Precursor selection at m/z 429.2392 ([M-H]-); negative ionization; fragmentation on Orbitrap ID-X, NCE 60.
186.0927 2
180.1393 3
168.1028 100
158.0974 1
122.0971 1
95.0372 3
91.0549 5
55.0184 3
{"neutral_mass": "430.2468", "candidate_formulas": "C24H34N2O5 (-0.7 ppm), C30H32F2 (-1.7 ppm), C17H37ClF2N6S (+1.8 ppm), C23H37F2O3P (+3.8 ppm); 44 CHNOPSFCl formulas within 5 ppm", "formula": "C24H34N2O5", "precursor_ion": "C24H33N2O5-", "class": "Organic acids and derivatives > Carboxylic acids and derivatives > Amino acids, peptides, and analogues", "name": "trandolapril", "smiles": "CCOC(=O)C(CCc1ccccc1)NC(C)C(=O)N1C(C(=O)O)CC2CCCCC21"}
